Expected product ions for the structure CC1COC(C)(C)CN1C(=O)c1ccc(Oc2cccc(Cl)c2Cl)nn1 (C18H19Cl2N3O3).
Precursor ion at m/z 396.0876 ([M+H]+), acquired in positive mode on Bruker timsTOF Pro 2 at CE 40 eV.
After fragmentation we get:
[70.066]=6 <C4H8N+>|[86.061]=10 <C4H8NO+>|[95.086]=5 <C7H11+>|[112.113]=42 <C7H14N+>|[132.961]=18 <C5H3Cl2+>|[160.956]=49 <C6H3Cl2O+>|[176.003]=7|[182.977]=29|[240.993]=9 <C10H7Cl2N2O+>|[265.989]=100 <C11H6Cl2N3O+>|[266.976]=70|[283.041]=5|[284.983]=12|[293.025]=7|[296.000]=7 <C12H8Cl2N3O2+>|[320.036]=47 <C15H12Cl2N3O+>|[324.031]=23 <C14H12Cl2N3O2+>|[338.047]=32 <C15H14Cl2N3O2+>|[378.078]=7 <C18H18Cl2N3O2+>
Collision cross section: 194.7
